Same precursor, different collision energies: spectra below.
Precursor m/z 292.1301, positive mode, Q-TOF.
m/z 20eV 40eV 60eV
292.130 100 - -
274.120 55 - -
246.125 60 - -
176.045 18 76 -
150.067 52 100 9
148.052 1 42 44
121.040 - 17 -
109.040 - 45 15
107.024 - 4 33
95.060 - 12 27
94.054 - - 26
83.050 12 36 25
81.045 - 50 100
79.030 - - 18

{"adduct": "[M+H]+", "fragments": "274.120 C14H16N3O3+, 246.125 C13H16N3O2+, 176.045 C8H6N3O2+, 150.067 C7H8N3O+, 148.052 C7H6N3O+, 121.040 C6H5N2O+, 83.050 C5H7O+", "formula": "C14H17N3O4", "smiles": "Cc1noc2ncc(NC(=O)CC(C)(C)CC(=O)O)cc12"}
